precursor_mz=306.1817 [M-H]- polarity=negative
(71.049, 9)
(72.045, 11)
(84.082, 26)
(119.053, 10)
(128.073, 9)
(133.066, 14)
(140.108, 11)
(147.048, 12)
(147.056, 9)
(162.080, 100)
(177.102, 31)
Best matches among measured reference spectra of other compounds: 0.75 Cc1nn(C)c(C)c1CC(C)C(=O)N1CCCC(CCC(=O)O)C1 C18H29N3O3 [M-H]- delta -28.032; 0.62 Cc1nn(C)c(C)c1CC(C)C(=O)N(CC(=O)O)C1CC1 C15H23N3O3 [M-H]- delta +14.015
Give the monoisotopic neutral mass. 307.1896
Candidate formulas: C11H26ClN7O (+0.8 ppm), C16H25N3O3 (-2.0 ppm), C9H22FN9O2 (+3.0 ppm); 14 CHNOPSFCl formulas within 10 ppm
Empirical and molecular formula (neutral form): C16H25N3O3
Q: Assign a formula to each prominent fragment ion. 177.102 C10H13N2O-; 162.080 C9H10N2O-; 140.108 C8H14NO-; 133.066 C9H9O-; 128.073 C6H10NO2-; 84.082 C5H10N-; 72.045 C3H6NO-; 71.049 C4H7O-
Which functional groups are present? carboxylic acid; amide; pyrazole
Identify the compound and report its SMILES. Cc1nn(C)c(C)c1CC(C)C(=O)NC(C)(C(=O)O)C1CC1
MS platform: Bruker timsTOF Pro 2
Which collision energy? 60 eV
Collision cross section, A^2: 174.7
